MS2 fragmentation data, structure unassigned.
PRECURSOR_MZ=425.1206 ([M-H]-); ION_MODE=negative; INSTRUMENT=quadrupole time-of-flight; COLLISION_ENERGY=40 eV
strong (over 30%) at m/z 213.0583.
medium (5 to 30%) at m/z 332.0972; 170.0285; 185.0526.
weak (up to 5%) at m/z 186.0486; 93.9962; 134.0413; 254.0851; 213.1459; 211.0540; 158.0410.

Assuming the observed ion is [M-H]-, M is 425.1206 + 1.0073 = 426.1279 Da.
240 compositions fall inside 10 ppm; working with C20H19FN6O2S (+1.1 ppm; RDBE 14).
Fragment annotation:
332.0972 C18H14N5S-, loss of C2H4FNO2
213.0583 C11H6FN4-, loss of C9H12N2O2S
170.0285 C7H8NO2S-, loss of C13H10FN5
These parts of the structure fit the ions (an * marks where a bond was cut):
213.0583 *c1ccc2nnc(-c3ccc(F)cc3)n2n1
170.0285 *c1ccc(S(=O)(=O)NC)cc1
The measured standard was 4-(1-{[3-(4-fluorophenyl)-[1,2,4]triazolo[4,3-b]pyridazin-6-yl]amino}ethyl)-N-methylbenzene-1-sulfonamide (C20H19FN6O2S), SMILES CNS(=O)(=O)c1ccc(C(C)Nc2ccc3nnc(-c4ccc(F)cc4)n3n2)cc1.
